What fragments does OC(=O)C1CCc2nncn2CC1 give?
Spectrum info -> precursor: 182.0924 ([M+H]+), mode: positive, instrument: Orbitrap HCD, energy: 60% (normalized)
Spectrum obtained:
136.088 100
108.056 81
67.054 77
96.056 67
100.051 62
120.056 45
110.060 37
83.048 35
121.064 35
70.040 34
109.076 25
134.072 24
65.039 23
55.029 18
82.040 17
41.039 16
92.050 15
81.045 15
107.048 13
53.039 13
